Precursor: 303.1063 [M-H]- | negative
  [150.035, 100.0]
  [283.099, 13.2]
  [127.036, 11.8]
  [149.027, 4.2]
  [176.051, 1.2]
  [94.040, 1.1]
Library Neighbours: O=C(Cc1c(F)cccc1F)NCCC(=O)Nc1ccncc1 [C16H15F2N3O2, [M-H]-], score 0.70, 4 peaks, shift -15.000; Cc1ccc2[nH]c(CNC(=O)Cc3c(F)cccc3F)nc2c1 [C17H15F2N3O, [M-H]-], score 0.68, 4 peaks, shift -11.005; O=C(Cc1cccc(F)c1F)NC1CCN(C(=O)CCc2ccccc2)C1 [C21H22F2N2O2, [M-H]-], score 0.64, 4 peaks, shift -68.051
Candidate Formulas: C15H14F2N4O (0.0 ppm), C9H22ClFN4O2S (-0.1 ppm), C7H18F2N6O3S (+2.2 ppm), C12H23F3OS2 (-2.2 ppm), C10H14F6N4 (+4.3 ppm); 22 CHNOPSFCl formulas within 5 ppm
Formula: C15H14F2N4O
Rdbe: 10
Smiles: c1(F)cc(F)ccc1CC(=O)NC1CN(c2cnccn2)C1
Instrument: Orbitrap ID-X
Collision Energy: NCE 20%
